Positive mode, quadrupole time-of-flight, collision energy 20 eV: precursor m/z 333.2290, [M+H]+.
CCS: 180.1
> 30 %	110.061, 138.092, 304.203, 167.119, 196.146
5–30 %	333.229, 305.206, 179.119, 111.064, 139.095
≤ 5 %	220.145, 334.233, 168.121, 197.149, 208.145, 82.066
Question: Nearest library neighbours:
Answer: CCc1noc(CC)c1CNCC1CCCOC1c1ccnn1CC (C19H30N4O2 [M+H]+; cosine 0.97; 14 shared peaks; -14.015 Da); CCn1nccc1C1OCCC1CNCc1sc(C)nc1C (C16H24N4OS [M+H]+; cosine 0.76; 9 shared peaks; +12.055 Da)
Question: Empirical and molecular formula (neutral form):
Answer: C18H28N4O2
Question: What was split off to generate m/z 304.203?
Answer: CH3N
Question: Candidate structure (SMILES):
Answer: CCc1noc(CC)c1CNCC1CCCOC1c1ccnn1C
Question: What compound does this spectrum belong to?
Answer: [(3,5-diethyl-1,2-oxazol-4-yl)methyl]({[(2R,3S)-2-(1-methyl-1H-pyrazol-5-yl)oxan-3-yl]methyl})amine
